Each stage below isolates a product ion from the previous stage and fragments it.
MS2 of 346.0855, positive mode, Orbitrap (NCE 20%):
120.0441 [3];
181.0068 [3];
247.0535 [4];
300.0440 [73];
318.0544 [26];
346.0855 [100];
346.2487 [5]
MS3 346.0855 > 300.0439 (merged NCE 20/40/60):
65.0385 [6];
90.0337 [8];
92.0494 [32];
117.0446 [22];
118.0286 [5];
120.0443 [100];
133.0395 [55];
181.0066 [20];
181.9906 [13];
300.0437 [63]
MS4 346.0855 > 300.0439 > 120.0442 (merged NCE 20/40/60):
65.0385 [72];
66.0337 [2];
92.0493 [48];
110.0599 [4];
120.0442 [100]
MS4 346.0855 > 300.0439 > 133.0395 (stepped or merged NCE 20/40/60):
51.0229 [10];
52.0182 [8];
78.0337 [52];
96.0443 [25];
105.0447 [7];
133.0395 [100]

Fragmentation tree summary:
C16H16N3O4S+ -(C2H6O)-> C14H10N3O3S+ -(C7H4N2O2S)-> C7H6NO+
Adduct: [M+H]+
Formula: C16H15N3O4S
Smiles: c1cnc2[nH]cc(S(=O)(=O)Nc3ccc(C(=O)OCC)cc3)c2c1
